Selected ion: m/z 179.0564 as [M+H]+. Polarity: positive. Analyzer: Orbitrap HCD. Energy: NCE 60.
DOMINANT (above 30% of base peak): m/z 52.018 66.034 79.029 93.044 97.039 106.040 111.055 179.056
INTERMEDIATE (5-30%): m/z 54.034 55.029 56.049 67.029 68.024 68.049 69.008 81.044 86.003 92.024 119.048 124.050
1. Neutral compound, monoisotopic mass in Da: 178.0491
2. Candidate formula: C7H6N4O2
3. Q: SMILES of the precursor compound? Cc1ccn2nc(C(=O)O)nc2n1
